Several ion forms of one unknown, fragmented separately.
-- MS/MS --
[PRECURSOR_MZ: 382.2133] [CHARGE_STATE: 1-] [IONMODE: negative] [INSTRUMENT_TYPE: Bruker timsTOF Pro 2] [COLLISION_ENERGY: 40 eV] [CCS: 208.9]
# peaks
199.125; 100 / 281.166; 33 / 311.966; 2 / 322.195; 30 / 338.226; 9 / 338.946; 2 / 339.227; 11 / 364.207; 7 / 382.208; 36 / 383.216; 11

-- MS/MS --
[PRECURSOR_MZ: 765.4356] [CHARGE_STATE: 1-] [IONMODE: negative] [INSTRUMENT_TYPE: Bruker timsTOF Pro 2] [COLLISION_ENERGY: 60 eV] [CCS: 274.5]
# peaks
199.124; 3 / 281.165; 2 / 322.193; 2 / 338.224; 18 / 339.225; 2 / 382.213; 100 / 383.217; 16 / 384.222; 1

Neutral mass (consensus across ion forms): 383.2206 from 382.2133 as [M-H]-, 383.2214 from 765.4356 as [2M-H]-
Q: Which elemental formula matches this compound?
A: C22H29N3O3
Q: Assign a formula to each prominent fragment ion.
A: from the [M-H]- precursor, 364.207 C22H26N3O2-, 338.226 C21H28N3O-, 322.195 C20H24N3O-, 281.166 C18H21N2O-, 199.125 C13H15N2-
Q: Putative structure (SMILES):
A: c1cc(-n2nc(C)c(CCC(=O)O)c2C)ccc1C(=O)NC1CCCC1(C)C
